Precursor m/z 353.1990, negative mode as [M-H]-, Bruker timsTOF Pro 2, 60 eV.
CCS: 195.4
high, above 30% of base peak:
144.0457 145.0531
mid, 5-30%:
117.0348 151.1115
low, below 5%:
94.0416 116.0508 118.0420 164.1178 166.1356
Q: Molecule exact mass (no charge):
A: 354.2056
Q: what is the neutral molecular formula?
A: C20H26N4O2
Q: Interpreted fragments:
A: 144.0457 C9H6NO-, 117.0348 C8H5O-, 94.0416 C4H4N3-
Q: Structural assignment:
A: COc1ccc2[nH]cc(CC(=O)Nc3cc(CCC(C)C)nn3C)c2c1
